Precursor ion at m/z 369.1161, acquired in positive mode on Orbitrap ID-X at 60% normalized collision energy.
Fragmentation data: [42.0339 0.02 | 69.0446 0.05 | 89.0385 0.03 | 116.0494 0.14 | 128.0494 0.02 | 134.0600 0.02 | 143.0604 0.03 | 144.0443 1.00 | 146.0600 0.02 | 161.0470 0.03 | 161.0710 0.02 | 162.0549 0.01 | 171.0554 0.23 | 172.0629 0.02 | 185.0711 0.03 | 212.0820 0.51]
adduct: [M+H]+
formula: C19H14F2N4O2
smiles: Cc1nnc(-c2cc3ccccc3n2CC(=O)Nc2ccc(F)cc2F)o1
